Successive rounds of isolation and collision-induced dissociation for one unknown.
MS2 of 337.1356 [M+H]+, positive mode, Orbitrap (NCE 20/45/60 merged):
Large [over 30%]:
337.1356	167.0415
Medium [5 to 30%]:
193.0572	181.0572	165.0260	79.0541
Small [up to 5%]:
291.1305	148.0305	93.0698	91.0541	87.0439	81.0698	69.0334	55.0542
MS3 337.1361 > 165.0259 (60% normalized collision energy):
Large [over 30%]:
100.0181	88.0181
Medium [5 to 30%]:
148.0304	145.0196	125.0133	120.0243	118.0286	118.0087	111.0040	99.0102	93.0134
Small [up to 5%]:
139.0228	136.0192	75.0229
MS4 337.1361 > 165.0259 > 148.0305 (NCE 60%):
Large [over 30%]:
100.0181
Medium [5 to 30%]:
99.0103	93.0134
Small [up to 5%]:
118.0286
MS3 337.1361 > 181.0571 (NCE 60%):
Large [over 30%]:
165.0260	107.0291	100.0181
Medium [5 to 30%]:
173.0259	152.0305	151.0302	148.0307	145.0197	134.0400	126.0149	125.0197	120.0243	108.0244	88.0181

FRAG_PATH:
C17H19F2N2O3+ -(C9H16O3)-> C8H3F2N2+
C17H19F2N2O3+ -(C8H12O3)-> C9H7F2N2+
{"formula": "C17H18F2N2O3", "smiles": "N#Cc1cc(F)c(N2CCC(C3CCC(C(=O)O)O3)CC2)c(F)c1"}
